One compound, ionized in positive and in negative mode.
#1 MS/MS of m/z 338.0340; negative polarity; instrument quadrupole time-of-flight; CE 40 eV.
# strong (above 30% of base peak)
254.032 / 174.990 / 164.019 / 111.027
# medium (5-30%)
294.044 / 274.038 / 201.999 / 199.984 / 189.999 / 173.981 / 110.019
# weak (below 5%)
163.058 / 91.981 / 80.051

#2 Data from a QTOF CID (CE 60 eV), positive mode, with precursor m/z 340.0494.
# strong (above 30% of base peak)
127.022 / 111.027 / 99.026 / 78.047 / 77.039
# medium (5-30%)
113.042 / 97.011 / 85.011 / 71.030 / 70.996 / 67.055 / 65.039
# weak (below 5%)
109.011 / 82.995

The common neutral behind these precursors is 339.0413 from 338.0340 as [M-H]-, 339.0421 from 340.0494 as [M+H]+.
formula	C12H15F2NO4S2
fragments	from the [M+H]+ precursor, 113.042 C6H9S+, 111.027 C6H7S+, 99.026 C5H7S+, 77.039 C3H6FO+, 71.030 C4H4F+
smiles	Cc1cc(C)c(S(=O)(=O)N2CCC(F)(F)C(C(=O)O)C2)s1
